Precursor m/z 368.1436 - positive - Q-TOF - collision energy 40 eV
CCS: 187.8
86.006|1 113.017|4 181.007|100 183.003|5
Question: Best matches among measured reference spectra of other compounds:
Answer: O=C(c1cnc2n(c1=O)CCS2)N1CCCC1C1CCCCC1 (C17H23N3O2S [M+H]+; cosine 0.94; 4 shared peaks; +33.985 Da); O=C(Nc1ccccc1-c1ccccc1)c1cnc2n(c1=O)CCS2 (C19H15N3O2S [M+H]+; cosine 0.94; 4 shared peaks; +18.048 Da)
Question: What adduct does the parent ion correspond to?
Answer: [M+H]+
Question: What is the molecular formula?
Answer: C20H21N3O2S
Question: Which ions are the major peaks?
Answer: 181.007 C7H5N2O2S+; 113.017 C4H5N2S+
Question: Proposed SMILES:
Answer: O=C(c1cnc2n(c1=O)CCS2)N1CC(c2ccccc2)C2CCCC21
Question: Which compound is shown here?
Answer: 6-{3-phenyl-octahydrocyclopenta[b]pyrrole-1-carbonyl}-2H,3H,5H-[1,3]thiazolo[3,2-a]pyrimidin-5-one
